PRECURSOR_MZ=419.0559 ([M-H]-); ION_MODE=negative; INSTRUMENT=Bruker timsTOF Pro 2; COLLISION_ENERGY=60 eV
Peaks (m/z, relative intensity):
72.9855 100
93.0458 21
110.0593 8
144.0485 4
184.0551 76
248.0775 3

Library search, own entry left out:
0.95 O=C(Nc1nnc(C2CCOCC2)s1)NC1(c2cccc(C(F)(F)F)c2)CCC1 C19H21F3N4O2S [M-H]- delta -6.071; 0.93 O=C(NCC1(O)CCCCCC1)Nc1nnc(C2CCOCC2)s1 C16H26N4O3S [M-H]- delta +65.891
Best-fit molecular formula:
C16H16ClF3N4O2S
Note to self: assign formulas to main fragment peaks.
184.0551 C7H10N3OS-
Rings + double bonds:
9
Compound:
1-{[4-chloro-3-(trifluoromethyl)phenyl]methyl}-3-[5-(oxan-4-yl)-1,3,4-thiadiazol-2-yl]urea
Connectivity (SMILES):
C1COCCC1c1nnc(NC(=O)NCc2ccc(Cl)c(C(F)(F)F)c2)s1
